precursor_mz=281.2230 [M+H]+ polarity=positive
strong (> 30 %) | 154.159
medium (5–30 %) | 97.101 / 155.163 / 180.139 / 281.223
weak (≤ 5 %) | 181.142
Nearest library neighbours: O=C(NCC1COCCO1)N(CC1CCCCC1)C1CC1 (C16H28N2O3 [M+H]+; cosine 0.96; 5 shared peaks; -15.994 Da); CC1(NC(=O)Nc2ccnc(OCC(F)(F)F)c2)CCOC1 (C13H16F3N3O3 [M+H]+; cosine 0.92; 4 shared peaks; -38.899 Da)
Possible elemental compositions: C9H28N8S (-0.1 ppm), C13H29FN2O3 (-1.8 ppm), C16H28N2O2 (+2.3 ppm), C11H29ClN6 (+5.4 ppm), C9H25FN8O (+7.8 ppm)
Determine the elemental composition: C16H28N2O2
Give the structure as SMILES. O=C(NC1CCOCC1)N(CC1CCCCC1)C1CC1
Which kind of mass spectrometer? Bruker timsTOF Pro 2
CE: 20 eV
Collision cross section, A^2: 170.9
